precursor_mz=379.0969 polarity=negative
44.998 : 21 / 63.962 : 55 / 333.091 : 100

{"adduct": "[M+HCOO]-", "formula": "C16H18N2O4S", "rdbe": "9", "smiles": "Cc1cc(C(=O)Nc2ccc(N3CCCS3(=O)=O)cc2)c(C)o1", "instrument": "Orbitrap ID-X", "collision_energy": "NCE 15%"}
